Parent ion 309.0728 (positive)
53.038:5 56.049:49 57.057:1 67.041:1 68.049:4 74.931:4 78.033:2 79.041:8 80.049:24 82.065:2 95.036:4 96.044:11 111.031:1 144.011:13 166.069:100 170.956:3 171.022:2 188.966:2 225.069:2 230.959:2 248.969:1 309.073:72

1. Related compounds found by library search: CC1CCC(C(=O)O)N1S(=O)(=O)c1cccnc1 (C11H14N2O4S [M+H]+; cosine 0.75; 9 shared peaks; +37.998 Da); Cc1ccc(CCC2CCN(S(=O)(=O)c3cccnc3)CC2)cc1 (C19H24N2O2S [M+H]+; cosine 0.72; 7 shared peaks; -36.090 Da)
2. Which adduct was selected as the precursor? [M+H]+
3. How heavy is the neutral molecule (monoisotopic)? 308.0653
4. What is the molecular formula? C14H16N2O2S2
5. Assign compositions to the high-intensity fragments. 166.069 C9H12NS+, 144.011 C5H6NO2S+, 80.049 C5H6N+, 79.041 C5H5N+, 68.049 C4H6N+, 56.049 C3H6N+, 53.038 C4H5+
6. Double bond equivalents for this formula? 8
7. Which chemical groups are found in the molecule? sulfonamide; pyridine; piperidine; thiophene
8. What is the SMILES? O=S(=O)(c1cccnc1)N1CCC(c2ccsc2)CC1
9. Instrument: Orbitrap ID-X
10. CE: merged NCE 20/30/60
